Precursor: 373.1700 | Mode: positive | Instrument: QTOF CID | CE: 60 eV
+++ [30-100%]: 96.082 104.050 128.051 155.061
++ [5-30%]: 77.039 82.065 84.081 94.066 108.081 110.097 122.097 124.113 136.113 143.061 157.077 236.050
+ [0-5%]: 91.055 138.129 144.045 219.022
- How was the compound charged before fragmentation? [M+H]+
- Top-ranked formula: C19H24N4O2S
- List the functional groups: secondary amine, sulfonamide, benzene ring, piperidine, pyrimidine
- Which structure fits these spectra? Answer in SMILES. O=S(=O)(c1cnc(-c2ccccc2)nc1)N1CCCC2CNCCCC21
